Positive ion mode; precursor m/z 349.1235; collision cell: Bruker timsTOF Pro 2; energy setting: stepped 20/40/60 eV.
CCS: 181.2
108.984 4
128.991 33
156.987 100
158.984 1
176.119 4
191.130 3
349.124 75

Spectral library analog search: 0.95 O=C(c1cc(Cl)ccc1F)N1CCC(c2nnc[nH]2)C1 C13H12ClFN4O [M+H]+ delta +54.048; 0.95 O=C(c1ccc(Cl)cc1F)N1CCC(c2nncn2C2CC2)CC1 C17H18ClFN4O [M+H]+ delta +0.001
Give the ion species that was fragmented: [M+H]+
Which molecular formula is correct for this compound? C17H18ClFN4O
Which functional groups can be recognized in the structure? amide; benzene ring; piperidine; aryl fluoride; aryl chloride
Structure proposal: C1(c2nc(C3CCCN(C(=O)c4ccc(F)c(Cl)c4)C3)n[nH]2)CC1
